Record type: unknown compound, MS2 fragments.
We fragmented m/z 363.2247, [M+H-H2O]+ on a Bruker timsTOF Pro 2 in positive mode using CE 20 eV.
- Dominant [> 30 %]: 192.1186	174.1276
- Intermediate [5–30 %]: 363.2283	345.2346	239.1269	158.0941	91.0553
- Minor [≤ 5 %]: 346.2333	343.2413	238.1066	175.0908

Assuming [M+H-H2O]+, what neutral mass results? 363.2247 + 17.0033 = 380.2280 Da.
40 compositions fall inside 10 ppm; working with C21H30F2N2O2 (+1.2 ppm; RDBE 7).
What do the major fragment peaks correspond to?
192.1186 C12H15FN+, loss of C9H14FNO
175.0908 C12H12F+, loss of C9H17FN2O
174.1276 C12H16N+, loss of C9H13F2NO
Compound: N-(4-ethyl-4-hydroxycyclohexyl)-4-[fluoro(2-fluorophenyl)methyl]piperidine-1-carboxamide. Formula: C21H30F2N2O2. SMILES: CCC1(O)CCC(NC(=O)N2CCC(C(F)c3ccccc3F)CC2)CC1.
